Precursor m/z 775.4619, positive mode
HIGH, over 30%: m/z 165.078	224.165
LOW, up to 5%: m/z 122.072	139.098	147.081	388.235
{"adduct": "[2M+H]+", "formula": "C20H29N5O3", "fragments": "224.165 C13H22NO2+; 165.078 C7H9N4O+; 139.098 C6H11N4+; 122.072 C6H8N3+", "smiles": "Cc1cccc(OCC(O)CN(C(=O)NCc2nnc3n2CCC3)C(C)C)c1", "instrument": "Bruker timsTOF Pro 2", "collision_energy": "60 eV", "ccs": "277.1"}
